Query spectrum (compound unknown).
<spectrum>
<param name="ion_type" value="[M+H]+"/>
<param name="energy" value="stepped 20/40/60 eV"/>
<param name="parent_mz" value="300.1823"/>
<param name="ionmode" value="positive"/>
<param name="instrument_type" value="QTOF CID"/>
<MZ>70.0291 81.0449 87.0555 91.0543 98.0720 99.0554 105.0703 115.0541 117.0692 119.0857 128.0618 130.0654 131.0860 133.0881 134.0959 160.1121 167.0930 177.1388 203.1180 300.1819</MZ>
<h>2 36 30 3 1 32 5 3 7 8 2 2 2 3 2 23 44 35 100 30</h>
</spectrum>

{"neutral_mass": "299.1746", "precursor_ion": "C16H22N5O+", "formula": "C16H21N5O", "rdbe": "9", "name": "3-[(1H-pyrazol-3-yl)methyl]-1-[2-(1,2,3,4-tetrahydroisoquinolin-2-yl)ethyl]urea", "smiles": "O=C(NCCN1CCc2ccccc2C1)NCc1cc[nH]n1"}
